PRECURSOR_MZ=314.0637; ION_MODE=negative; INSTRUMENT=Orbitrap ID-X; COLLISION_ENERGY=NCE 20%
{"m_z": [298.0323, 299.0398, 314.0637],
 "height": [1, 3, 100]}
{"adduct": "[M-H]-", "candidate_formulas": "C9H13ClF3N5O2 (0.0 ppm), C17H11F2NO3 (+0.9 ppm), C14H16Cl2FN3 (+1.4 ppm); 30 CHNOPSFCl formulas within 5 ppm", "formula": "C17H11F2NO3", "smiles": "COc1ccc(C(=O)c2c[nH]c3cc(F)c(F)cc3c2=O)cc1"}
